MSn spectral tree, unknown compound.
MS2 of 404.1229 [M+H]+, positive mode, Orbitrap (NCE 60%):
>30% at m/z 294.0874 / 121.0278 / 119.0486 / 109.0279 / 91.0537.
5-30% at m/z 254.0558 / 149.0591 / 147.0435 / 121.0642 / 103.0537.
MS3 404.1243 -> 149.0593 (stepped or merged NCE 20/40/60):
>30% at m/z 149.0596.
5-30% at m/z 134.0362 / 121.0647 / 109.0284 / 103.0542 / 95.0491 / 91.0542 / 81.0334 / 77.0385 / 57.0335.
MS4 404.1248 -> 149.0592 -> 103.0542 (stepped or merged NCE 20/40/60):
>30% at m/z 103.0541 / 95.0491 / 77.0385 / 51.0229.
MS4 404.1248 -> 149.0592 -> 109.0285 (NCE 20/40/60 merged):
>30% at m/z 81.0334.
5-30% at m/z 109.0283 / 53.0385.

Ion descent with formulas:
C22H18N3O5+ -(C13H9N3O3)-> C9H9O2+ -(CH2O2)-> C8H7+
C22H18N3O5+ -(C13H9N3O3)-> C9H9O2+ -(C3H4)-> C6H5O2+
FORMULA	C22H17N3O5
SMILES	O=C(Nc1cnn(CC2COc3ccccc3O2)c1)c1cc(=O)c2ccccc2o1
